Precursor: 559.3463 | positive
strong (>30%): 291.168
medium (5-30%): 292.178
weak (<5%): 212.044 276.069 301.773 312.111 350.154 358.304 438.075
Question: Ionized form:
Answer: [2M+Na]+
Question: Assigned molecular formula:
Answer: C14H24N2O3
Question: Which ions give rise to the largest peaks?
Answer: 291.168 C14H24N2NaO3+
Question: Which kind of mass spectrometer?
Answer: Bruker timsTOF Pro 2
Question: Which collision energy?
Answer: 40 eV
Question: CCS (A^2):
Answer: 273.6
